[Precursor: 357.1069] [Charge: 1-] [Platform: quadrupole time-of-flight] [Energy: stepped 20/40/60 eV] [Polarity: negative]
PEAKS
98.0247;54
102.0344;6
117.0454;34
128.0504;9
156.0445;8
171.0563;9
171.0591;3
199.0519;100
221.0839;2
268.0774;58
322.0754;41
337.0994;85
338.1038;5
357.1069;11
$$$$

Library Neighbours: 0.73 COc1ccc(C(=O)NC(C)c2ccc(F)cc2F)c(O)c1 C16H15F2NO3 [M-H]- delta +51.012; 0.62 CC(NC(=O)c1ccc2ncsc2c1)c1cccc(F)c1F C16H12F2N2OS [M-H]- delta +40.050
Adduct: [M-H]-
Candidate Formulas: C12H23ClN2O8 (-0.3 ppm), C15H28Cl2O3S (+1.6 ppm), C19H16F2N2O3 (+3.6 ppm), C14H15ClN10 (-7.8 ppm), C19H22N2OS2 (-8.9 ppm); 102 CHNOPSFCl formulas within 10 ppm
Formula: C19H16F2N2O3
Rdbe: 12
Smiles: c1c(F)ccc(C(C)NC(=O)c2ccc(N3C(=O)CCC3=O)cc2)c1F
Name: N-[1-(2,4-difluorophenyl)ethyl]-4-(2,5-dioxopyrrolidin-1-yl)benzamide
